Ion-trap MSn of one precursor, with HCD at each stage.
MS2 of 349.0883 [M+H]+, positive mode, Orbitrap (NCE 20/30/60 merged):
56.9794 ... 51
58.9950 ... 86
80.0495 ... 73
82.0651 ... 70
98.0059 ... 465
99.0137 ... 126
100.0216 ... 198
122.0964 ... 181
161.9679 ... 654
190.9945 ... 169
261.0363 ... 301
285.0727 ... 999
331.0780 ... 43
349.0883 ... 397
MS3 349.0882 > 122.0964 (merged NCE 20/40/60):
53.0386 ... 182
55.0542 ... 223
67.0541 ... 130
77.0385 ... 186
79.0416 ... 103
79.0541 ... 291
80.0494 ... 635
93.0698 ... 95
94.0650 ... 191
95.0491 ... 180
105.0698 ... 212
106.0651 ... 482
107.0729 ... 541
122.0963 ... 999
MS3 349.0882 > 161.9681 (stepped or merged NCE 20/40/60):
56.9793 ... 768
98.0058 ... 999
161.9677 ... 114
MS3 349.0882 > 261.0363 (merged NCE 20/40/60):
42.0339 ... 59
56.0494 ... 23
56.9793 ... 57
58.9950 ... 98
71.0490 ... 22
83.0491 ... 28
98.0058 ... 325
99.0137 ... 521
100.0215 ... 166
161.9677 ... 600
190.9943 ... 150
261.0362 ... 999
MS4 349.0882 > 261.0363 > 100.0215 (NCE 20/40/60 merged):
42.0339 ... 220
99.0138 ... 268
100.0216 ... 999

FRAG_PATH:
C13H21N2O5S2+ -(C5H9NO5S2)-> C8H12N+
C13H21N2O5S2+ -(C9H17NO3)-> C4H4NO2S2+
C13H21N2O5S2+ -(C4H8O2)-> C9H13N2O3S2+ -(C5H7NO3S)-> C4H6NS+
FORMULA	C13H20N2O5S2
SMILES	Cc1ncc(S(=O)(=O)N2CCC(O)(C(C)(C)C(=O)O)CC2)s1
